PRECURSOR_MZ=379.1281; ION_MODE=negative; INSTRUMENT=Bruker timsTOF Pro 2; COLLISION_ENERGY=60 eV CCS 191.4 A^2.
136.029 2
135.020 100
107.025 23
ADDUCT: [M-H]-
CANDIDATE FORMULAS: C19H19F3N2O3 (+1.6 ppm), C15H21N6O4P (-2.1 ppm), C21H26ClFOS (-6.1 ppm), C22H24N2S2 (-7.1 ppm); 128 CHNOPSFCl formulas within 10 ppm
FORMULA: C19H19F3N2O3
FRAGMENTS: 135.020 C6H3N2O2-, 107.025 C5H3N2O-
SMILES: O=C(Nc1ccc(OCC(F)(F)F)nc1)C1(c2ccccc2)CCOCC1
